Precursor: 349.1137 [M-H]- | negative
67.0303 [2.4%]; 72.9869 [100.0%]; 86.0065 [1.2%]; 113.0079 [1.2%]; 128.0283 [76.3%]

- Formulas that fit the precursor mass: C16H19FN4O2S (-0.9 ppm), C9H16F2N10OS (+3.6 ppm), C18H22O5S (+6.2 ppm); 92 CHNOPSFCl formulas within 10 ppm
- Formula: C16H19FN4O2S
- What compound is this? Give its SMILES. C1CC(NC(=O)Nc2nnc(CC)s2)(c2ccc(F)cc2)CCO1
- Which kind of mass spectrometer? Bruker timsTOF Pro 2
- Collision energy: 60 eV
- Collision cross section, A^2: 186.4
